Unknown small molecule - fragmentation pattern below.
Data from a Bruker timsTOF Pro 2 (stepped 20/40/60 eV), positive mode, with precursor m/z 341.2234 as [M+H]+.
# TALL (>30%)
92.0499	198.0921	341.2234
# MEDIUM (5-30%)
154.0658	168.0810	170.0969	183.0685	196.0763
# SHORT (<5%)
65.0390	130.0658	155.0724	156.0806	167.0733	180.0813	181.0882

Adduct [M+H]+ -> M = 341.2234 - 1.0073 = 340.2161 Da
10 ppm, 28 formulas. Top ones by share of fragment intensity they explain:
C12H30FN6O2P +2.7 ppm, 58%
C21H28N2O2 +3.1 ppm, 97%
C11H26F2N8O2 +4.2 ppm, 68%
C16H29ClN6 +5.6 ppm, 78%
Formula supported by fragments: C21H28N2O2, +3.1 ppm, RDBE 9.
The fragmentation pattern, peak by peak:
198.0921 C13H12NO+, loss of C8H17NO
196.0763 C13H10NO+, loss of C8H19NO
183.0685 C12H9NO+, loss of C9H20NO
180.0813 C13H10N+, loss of C8H19NO2
170.0969 C12H12N+, loss of C9H17NO2
168.0810 C12H10N+, loss of C9H19NO2
156.0806 C11H10N+, loss of C10H19NO2
154.0658 C11H8N+, loss of C10H21NO2
92.0499 C6H6N+, loss of C15H23NO2
All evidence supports C21H28N2O2 with the connectivity CC1(C)CC(CNCc2ccccc2OCc2ccccn2)CCO1.
